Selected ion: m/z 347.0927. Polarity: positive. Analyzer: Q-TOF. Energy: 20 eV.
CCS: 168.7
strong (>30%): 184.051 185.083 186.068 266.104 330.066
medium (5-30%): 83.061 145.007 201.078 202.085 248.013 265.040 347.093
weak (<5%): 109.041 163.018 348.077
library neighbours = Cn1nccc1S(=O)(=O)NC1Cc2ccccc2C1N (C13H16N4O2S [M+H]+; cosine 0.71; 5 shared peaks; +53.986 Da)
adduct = [M+H]+
formula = C14H14N6O3S
groups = amide; aniline nitrogen; sulfonamide; benzene ring; pyrazole
smiles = Cn1cc(S(=O)(=O)Nc2ccccc2-n2ccc(C(N)=O)n2)cn1
